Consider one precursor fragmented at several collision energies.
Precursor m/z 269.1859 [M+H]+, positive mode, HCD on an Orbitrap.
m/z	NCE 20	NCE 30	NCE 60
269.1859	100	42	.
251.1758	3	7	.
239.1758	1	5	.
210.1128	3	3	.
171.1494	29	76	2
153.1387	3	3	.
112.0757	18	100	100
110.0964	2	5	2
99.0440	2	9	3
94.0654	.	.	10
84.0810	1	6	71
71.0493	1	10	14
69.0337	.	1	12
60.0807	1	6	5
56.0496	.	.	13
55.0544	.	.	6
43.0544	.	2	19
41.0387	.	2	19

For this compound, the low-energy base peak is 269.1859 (C14H25N2O3+) and the high-energy base peak is 112.0757 (C6H10NO+).
Fragments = 171.1494 C9H19N2O+, 112.0757 C6H10NO+, 94.0654 C6H8N+, 84.0810 C5H10N+, 71.0493 C4H7O+, 69.0337 C4H5O+, 56.0496 C3H6N+, 43.0544 C3H7+
Formula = C14H24N2O3
Smiles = CCCNC(=O)C1CCN(C(=O)C2CCOC2)CC1
